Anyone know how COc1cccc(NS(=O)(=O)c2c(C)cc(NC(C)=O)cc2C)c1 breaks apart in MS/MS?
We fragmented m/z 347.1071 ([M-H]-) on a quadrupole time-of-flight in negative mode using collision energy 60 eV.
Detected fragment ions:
strong (>30%): 121.053 107.037 146.060 [C9H8NO-] 137.030 89.026 208.043 [C10H10NO2S-]
medium (5-30%): 180.048 [C9H10NOS-] 192.013 [C9H6NO2S-] 90.034 [C6H4N-] 120.082 [C8H10N-] 253.099 164.019 [C8H6NOS-]
Collision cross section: 190.8
